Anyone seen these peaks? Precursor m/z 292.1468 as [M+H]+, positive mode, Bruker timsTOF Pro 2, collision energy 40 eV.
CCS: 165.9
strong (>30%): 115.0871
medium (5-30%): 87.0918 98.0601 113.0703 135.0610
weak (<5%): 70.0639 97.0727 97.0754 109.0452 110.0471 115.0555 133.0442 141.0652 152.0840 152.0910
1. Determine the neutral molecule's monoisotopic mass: 291.1383
2. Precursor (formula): C15H19FN3O2+
3. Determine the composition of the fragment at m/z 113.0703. C5H9N2O+
4. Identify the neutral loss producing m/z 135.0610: C6H11N3O2
5. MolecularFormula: C15H18FN3O2
6. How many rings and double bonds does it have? 8
7. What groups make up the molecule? lactam, urea, benzene ring, aryl fluoride
8. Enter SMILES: CN1CCC(NC(=O)NC2CC2c2cccc(F)c2)C1=O
